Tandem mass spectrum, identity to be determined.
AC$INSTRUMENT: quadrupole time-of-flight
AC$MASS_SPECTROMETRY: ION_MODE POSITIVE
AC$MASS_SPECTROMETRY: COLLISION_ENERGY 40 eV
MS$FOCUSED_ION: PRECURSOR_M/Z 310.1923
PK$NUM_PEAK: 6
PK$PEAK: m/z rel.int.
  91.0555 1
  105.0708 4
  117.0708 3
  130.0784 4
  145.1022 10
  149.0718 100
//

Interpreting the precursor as [M+H]+ gives M = 310.1923 - 1.0073, i.e. 309.1850 Da.
Filtering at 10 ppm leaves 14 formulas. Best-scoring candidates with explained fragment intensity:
C16H24FN3O2 -0.7 ppm, 100%
C11H25ClFN7 +2.0 ppm, 85%
C19H23N3O +2.9 ppm, 100%
C16H27N3OS -8.0 ppm, 100%
Candidate C19H23N3O preferred (+2.9 ppm, RDBE 10); candidates such as C16H24FN3O2 achieve the same coverage only with more heteroatom kinds.
Interpretation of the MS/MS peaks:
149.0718 C8H9N2O+, loss of C11H15N
145.1022 C11H13+, loss of C8H11N3O
130.0784 C10H10+, loss of C9H14N3O
105.0708 C8H9+, loss of C11H15N3O
Possible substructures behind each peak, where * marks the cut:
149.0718 *C(=O)c1[nH]nc2c1CCCC2
145.1022 *CCCC(*)c1ccccc1C
130.0784 *CCC(*)c1ccccc1C
105.0708 *C(*)c1ccccc1C
Identified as 3-[2-(2-methylphenyl)pyrrolidine-1-carbonyl]-4,5,6,7-tetrahydro-2H-indazole (C19H23N3O); SMILES: Cc1ccccc1C1CCCN1C(=O)c1[nH]nc2c1CCCC2
